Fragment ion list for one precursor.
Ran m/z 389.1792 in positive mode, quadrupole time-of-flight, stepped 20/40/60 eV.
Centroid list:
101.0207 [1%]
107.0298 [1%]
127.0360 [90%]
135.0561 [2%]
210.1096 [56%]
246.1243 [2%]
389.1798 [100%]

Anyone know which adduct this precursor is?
[M+H]+
What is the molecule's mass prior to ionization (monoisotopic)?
388.1711
Formula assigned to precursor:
C20H23F2N4O2+
Calculated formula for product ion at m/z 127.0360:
C7H5F2+
What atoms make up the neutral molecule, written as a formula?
C20H22F2N4O2
What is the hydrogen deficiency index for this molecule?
11
Structure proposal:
C(=O)(NC1CCCN(Cc2c(F)cccc2F)C1)c1cc(C)c(C(N)=O)cn1
